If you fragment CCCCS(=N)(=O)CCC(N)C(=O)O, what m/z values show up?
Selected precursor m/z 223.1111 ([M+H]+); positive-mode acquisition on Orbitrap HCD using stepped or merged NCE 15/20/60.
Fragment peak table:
(44.0494, 0.04) (C2H6N+), (47.9901, 0.03) (H2NS+), (55.0540, 0.04) (C4H7+), (56.0493, 0.75) (C3H6N+), (57.0697, 0.03) (C4H9+), (58.9948, 0.03), (62.9897, 0.04) (CH3OS+), (72.0440, 0.03) (C3H6NO+), (74.0234, 0.17) (C2H4NO2+), (74.0597, 0.19) (C3H8NO+), (84.0441, 0.04) (C4H6NO+), (88.0212, 0.03) (C3H6NS+), (100.0389, 0.03) (C4H6NO2+), (102.0546, 1.00) (C4H8NO2+), (104.0162, 0.03) (C3H6NOS+), (105.0365, 0.04) (C4H9OS+), (122.0631, 0.37) (C4H12NOS+), (150.0217, 0.03) (C4H8NO3S+), (205.1006, 0.03) (C8H17N2O2S+), (223.1115, 0.31) (C8H19N2O3S+)
